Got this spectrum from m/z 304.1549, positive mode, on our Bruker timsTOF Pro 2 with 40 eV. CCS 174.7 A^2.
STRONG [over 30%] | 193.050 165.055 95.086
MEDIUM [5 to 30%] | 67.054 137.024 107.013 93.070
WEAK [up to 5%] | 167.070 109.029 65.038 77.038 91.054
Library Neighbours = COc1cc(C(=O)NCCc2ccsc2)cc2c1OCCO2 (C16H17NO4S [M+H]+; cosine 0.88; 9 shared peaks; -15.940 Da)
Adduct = [M+H]+
Candidate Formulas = C9H23ClFN5O3 (+0.9 ppm), C17H21NO4 (+1.9 ppm), C14H22FNO5 (-1.9 ppm), C12H22ClN5O2 (+4.7 ppm), C12H21F4NO3 (+6.2 ppm); 23 CHNOPSFCl formulas within 10 ppm
Formula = C17H21NO4
Precursor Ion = C17H22NO4+
Fragments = 193.050 C10H9O4+; 165.055 C9H9O3+; 95.086 C7H11+
Diagnostic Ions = 77.038 = phenyl
Smiles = COc1cc(C(=O)NC(C2CC2)C2CC2)cc2c1OCCO2
